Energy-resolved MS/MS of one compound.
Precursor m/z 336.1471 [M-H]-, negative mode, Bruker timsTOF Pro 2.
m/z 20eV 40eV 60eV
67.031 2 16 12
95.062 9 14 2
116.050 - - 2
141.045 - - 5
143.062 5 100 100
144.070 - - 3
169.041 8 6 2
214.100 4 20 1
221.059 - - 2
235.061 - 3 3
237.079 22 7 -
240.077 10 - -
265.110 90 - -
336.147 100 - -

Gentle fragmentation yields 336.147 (C18H18N5O2-) as the main ion, while stronger fragmentation makes 143.062 (C9H7N2-) the main ion.
1. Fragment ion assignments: 265.110 C15H13N4O-; 237.079 C13H9N4O-; 214.100 C12H12N3O-; 143.062 C9H7N2-; 95.062 C5H7N2-; 67.031 C3H3N2-
2. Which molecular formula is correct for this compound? C18H19N5O2
3. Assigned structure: CCNC(=O)c1cc(NC(=O)c2cnn(CC)c2)nc2ccccc12
